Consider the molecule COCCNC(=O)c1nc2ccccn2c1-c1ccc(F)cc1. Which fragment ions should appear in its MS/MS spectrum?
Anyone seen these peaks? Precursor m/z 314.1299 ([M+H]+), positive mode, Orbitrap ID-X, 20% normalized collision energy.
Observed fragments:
238.077/3  239.062/3  257.072/73  282.104/16  296.120/11  314.130/100
